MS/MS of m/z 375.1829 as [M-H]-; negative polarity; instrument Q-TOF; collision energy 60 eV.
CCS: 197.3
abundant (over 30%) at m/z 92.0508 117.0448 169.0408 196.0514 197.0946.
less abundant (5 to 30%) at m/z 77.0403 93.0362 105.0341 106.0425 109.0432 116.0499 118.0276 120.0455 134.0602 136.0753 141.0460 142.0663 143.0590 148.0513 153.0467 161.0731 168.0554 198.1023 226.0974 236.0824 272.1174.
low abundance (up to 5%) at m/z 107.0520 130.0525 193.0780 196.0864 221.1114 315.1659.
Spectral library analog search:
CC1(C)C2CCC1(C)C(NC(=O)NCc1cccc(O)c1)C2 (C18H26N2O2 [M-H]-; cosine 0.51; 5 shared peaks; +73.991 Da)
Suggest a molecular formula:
C22H24N4O2
Precursor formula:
C22H23N4O2-
Fragmentation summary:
196.0514 C11H6N3O-; 169.0408 C10H5N2O-; 92.0508 C6H6N-
What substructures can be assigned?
methoxy, urea, benzene ring, pyrazole
Which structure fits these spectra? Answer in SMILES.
COc1ccccc1CN(C)C(=O)Nc1c2c(nn1-c1ccccc1)CCC2
